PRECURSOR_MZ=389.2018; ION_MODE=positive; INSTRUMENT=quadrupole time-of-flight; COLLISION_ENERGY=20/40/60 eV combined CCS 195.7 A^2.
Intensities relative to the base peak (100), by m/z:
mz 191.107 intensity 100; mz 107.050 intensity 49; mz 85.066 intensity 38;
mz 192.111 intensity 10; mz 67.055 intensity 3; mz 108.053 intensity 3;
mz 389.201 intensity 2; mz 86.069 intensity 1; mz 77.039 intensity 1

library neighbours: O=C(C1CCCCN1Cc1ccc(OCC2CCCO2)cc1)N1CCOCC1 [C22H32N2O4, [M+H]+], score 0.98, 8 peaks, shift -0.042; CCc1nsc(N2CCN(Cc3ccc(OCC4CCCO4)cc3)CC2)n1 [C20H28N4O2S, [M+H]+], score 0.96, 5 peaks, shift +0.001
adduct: [M+H]+
formula: C20H28N4O2S
diagnostic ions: 107.050 = hydroxybenzyl
smiles: Cc1nsc(N2CCCN(Cc3ccc(OCC4CCCO4)cc3)CC2)n1
